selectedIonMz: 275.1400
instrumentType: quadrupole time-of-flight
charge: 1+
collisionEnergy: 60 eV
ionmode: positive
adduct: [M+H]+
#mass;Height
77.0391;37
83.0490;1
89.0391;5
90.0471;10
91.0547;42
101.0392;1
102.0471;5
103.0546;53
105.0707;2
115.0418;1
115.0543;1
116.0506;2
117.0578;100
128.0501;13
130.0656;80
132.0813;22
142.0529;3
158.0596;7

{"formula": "C15H18N2O3", "smiles": "Cn1ccc2c(C(=O)NC3CC(O)C(O)C3)cccc21", "name": "N-[(1R,3R,4S)-3,4-dihydroxycyclopentyl]-1-methyl-1H-indole-4-carboxamide"}
